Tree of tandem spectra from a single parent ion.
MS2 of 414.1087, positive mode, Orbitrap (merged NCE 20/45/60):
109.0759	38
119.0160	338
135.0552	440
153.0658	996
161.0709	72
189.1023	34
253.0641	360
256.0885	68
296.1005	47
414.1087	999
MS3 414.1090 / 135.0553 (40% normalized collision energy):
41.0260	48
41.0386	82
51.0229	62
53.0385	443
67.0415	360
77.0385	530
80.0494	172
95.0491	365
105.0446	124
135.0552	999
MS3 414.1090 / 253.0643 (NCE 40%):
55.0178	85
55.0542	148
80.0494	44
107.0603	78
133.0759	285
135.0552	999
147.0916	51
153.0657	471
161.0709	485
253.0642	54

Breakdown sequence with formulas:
C18H19F3N3O3S+, minus C11H12F3NO2S gives C7H7N2O+
C18H19F3N3O3S+, minus C7H6F3N gives C11H13N2O3S+
Ion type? [M+H]+. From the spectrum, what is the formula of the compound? C18H18F3N3O3S. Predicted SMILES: O=C(Nc1ccccc1C(F)(F)F)c1c2c(nn1C1CCS(=O)(=O)C1)CCC2.
